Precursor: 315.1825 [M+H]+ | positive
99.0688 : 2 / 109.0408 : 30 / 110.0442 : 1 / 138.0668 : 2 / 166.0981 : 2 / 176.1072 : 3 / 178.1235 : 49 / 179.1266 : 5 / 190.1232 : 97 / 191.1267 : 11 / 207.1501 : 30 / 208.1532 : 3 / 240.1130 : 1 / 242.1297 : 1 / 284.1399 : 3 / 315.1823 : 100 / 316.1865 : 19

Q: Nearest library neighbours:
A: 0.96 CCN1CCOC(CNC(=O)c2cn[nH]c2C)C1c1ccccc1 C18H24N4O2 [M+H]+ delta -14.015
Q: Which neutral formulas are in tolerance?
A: C12H25F3N4S (+0.1 ppm), C17H22N4O2 (+3.0 ppm), C16H26O6 (+7.3 ppm), C10H27FN6S2 (+9.4 ppm); 28 CHNOPSFCl formulas within 10 ppm
Q: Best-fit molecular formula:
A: C17H22N4O2
Q: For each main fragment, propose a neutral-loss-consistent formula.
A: 207.1501 C12H19N2O+; 190.1232 C12H16NO+; 178.1235 C11H16NO+
Q: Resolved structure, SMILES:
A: c1(C2C(CNC(=O)c3cn[nH]c3C)OCCN2C)ccccc1
Q: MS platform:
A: Bruker timsTOF Pro 2
Q: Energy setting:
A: 20 eV
Q: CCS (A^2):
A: 179.0
